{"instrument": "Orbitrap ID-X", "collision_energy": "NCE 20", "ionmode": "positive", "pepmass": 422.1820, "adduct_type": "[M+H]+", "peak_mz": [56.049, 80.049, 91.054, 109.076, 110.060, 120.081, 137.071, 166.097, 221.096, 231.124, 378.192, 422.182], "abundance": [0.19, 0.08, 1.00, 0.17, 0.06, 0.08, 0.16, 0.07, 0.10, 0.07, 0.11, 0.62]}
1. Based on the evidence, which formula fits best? C22H23N5O4
2. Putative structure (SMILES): O=C(NCC(=O)N1CC(n2cc(COc3ccccc3)nn2)C1)OCc1ccccc1
